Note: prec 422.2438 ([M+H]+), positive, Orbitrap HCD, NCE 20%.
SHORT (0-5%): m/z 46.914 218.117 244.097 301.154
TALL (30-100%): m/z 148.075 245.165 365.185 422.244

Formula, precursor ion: C25H32N3O3+. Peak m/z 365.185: C22H25N2O3+. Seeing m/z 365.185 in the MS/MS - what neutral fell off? C3H7N. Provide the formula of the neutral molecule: C25H31N3O3. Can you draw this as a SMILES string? CN(C)c1ccc(C(=O)N2CCCC(COc3ccc(C(=O)NC4CC4)cc3)C2)cc1. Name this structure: N-CYCLOPROPYL-4-({1-[4-(DIMETHYLAMINO)BENZOYL]PIPERIDIN-3-YL}METHOXY)BENZAMIDE.
